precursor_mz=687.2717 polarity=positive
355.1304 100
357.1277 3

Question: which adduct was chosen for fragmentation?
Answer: [2M+Na]+
Question: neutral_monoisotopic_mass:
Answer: 332.1404
Question: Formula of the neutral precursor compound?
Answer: C17H21ClN4O
Question: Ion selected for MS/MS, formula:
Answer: C34H42Cl2N8NaO2+
Question: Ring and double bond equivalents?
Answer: 9
Question: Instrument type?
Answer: Bruker timsTOF Pro 2
Question: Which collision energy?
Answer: 20 eV
Question: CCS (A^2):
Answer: 254.7
